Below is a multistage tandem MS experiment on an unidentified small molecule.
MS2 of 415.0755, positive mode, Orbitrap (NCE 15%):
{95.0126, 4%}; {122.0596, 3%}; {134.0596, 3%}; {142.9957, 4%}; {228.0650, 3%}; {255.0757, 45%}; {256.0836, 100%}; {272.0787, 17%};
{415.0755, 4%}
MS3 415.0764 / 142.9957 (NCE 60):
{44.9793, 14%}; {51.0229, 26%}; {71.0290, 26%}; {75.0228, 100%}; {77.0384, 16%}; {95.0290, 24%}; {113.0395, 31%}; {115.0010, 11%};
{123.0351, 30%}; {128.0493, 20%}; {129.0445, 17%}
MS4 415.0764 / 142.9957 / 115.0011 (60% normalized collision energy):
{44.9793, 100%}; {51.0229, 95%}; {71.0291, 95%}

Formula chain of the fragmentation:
C20H16FN2O5S+, minus C14H12N2O4 gives C6H4FOS+, minus CO gives C5H4FS+
The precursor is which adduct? [M+H]+. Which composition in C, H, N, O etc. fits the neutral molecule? C20H15FN2O5S. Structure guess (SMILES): COc1ccc(Nc2oc(-c3ccco3)nc2S(=O)(=O)c2ccc(F)cc2)cc1.
